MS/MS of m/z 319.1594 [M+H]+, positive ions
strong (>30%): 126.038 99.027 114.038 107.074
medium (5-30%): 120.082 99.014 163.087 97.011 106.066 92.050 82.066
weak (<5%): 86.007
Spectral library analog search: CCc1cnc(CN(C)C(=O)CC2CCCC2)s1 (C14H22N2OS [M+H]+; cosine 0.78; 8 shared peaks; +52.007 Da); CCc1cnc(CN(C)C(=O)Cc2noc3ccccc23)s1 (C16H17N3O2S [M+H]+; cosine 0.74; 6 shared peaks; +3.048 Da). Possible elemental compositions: C8H24ClFN8S (+1.3 ppm), C13H23FN4O2S (-1.4 ppm), C16H22N4OS (+2.2 ppm), C18H23ClN2O (+7.0 ppm), C13H18N8O2 (-9.9 ppm); 34 CHNOPSFCl formulas within 10 ppm. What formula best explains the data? C16H22N4OS. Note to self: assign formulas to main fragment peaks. 126.038 C6H8NS+, 114.038 C5H8NS+, 107.074 C7H9N+. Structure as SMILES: CCc1cnc(CN(C)C(=O)NCCc2ccc(C)nc2)s1. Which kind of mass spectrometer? Bruker timsTOF Pro 2. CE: 60 eV. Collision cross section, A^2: 169.2.
